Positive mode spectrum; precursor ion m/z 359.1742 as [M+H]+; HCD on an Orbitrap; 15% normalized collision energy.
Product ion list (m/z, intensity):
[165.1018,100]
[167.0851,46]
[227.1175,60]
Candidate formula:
C23H22N2O2
What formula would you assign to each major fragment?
227.1175 C14H15N2O+; 167.0851 C13H11+; 165.1018 C9H13N2O+
Compound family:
Benzene and substituted derivatives / Diphenylmethanes
Please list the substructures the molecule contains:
amide; benzene ring
Identity:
N'-(2,2-diphenylacetyl)-3-phenylpropanehydrazide
Structure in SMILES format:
O=C(CCc1ccccc1)NNC(=O)C(c1ccccc1)c1ccccc1
